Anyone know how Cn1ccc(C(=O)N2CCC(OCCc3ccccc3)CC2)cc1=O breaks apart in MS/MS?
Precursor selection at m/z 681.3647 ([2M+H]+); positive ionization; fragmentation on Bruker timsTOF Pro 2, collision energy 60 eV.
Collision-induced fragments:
Low abundance:
80.050 [C5H6N+], 108.046 [C6H6NO+], 122.059 [C7H8NO+]
Less abundant:
105.071 [C8H9+], 165.066 [C8H9N2O2+], 237.124 [C12H17N2O3+]
Abundant:
136.040 [C7H6NO2+], 177.066 [C9H9N2O2+], 219.113 [C12H15N2O2+], 341.187 [C20H25N2O3+]
Collision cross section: 266.1
